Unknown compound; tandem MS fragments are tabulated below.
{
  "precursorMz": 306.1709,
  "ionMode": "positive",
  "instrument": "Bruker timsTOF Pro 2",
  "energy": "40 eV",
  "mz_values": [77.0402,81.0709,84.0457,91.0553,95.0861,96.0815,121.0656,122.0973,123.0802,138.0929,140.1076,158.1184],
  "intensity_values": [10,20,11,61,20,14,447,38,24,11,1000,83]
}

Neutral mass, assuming [M+H]+: 306.1709 - 1.0073 = 305.1636 Da.
Even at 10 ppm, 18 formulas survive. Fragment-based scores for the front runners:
C10H23N7O2S +0.8 ppm, 99%
C17H23NO4 +3.0 ppm, 99%
C11H24N5O3P +6.4 ppm, 99%
C10H20FN7O3 +8.1 ppm, 99%
Tie-break: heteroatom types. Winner C17H23NO4 (+3.0 ppm, RDBE 7); runner-up C10H23N7O2S needs more element kinds.
The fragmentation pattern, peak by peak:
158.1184 C8H16NO2+, loss of C9H8O2
140.1076 C8H14NO+, loss of C9H10O3
122.0973 C8H12N+, loss of C9H12O4
121.0656 C8H9O+, loss of C9H15NO3
91.0553 C7H7+, loss of C10H17NO4; benzyl/tropylium
Conclusion: 3-{1-[2-(3-methoxyphenyl)acetyl]piperidin-2-yl}propanoic acid, C17H23NO4, COc1cccc(CC(=O)N2CCCCC2CCC(=O)O)c1.
Record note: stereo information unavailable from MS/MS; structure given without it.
